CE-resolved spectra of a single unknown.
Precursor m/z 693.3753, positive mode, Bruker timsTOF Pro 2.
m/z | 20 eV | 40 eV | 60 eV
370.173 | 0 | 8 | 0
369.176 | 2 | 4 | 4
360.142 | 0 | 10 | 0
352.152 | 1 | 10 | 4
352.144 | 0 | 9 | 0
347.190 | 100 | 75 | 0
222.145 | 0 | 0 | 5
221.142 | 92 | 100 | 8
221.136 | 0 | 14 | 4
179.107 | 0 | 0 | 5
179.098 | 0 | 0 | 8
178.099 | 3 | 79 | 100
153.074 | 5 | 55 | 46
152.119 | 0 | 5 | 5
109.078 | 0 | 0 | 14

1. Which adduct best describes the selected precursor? [2M+H]+
2. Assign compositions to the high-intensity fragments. 347.190 C18H27N4OS+; 153.074 C9H13S+; 109.078 C6H9N2+
3. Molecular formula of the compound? C18H26N4OS
4. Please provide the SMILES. CCc1sc(C(C)NC(=O)N2CCCc3c(cnn3C)C2)cc1C
